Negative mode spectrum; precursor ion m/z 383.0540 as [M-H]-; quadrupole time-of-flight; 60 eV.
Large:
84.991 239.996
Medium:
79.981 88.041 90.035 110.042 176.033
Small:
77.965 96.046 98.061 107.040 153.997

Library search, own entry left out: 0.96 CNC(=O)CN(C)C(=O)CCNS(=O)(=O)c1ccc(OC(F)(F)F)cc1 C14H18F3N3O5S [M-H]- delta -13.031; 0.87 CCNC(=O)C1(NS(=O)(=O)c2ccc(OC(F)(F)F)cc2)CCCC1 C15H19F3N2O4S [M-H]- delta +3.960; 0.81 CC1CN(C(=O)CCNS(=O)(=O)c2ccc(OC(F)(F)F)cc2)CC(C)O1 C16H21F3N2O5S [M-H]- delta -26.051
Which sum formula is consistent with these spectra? C13H15F3N2O6S
Index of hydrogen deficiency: 6
Putative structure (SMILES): c1(S(=O)(=O)NCCC(=O)NC(C)C(=O)O)ccc(OC(F)(F)F)cc1
Annotated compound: (2S)-2-{3-[4-(trifluoromethoxy)benzenesulfonamido]propanamido}propanoic acid
